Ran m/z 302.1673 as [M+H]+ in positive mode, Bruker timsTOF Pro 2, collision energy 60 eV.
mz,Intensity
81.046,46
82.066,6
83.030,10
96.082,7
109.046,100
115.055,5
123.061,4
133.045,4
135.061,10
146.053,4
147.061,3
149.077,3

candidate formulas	C7H21F2N9S (-2.8 ppm), C17H20FN3O (+3.3 ppm), C12H23N5O2S (+9.2 ppm), C8H24ClN7O3 (-9.6 ppm); 20 CHNOPSFCl formulas within 10 ppm
formula	C17H20FN3O
fragments	135.061 C9H8F+; 133.045 C9H6F+; 109.046 C7H6F+; 96.082 C6H10N+; 82.066 C5H8N+
smiles	O=C(Cn1cccn1)N1CCC(Cc2ccc(F)cc2)CC1
